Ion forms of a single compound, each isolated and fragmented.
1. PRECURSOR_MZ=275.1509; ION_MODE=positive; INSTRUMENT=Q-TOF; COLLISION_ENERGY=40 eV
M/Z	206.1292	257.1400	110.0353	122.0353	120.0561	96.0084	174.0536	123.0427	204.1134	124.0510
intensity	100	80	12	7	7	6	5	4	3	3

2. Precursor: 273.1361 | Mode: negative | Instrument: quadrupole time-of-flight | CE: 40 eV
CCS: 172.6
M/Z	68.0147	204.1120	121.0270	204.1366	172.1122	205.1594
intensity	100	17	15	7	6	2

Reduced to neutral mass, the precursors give 274.1436 from 275.1509 as [M+H]+, 274.1434 from 273.1361 as [M-H]-.
1. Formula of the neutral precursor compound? C14H18N4O2
2. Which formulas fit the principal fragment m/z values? from the [M-H]- precursor, 204.1366 C11H16N4-, 68.0147 C3H2NO-
3. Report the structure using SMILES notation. O=C(Nc1cc(CC2CCCCC2)n[nH]1)c1ccon1
